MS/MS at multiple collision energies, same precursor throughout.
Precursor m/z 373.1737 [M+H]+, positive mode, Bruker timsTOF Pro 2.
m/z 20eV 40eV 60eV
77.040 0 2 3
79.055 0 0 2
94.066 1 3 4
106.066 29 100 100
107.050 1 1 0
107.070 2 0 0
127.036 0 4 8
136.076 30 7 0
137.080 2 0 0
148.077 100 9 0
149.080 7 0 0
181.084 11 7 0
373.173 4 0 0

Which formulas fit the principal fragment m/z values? 181.084 C11H11F2+
Which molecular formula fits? C21H22F2N2O2
Structure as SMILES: CC(=O)Nc1ccc(CNC(=O)C2(c3cc(F)cc(F)c3)CCCC2)cc1
Record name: 1-(3,5-difluorophenyl)-N-[(4-acetamidophenyl)methyl]cyclopentane-1-carboxamide
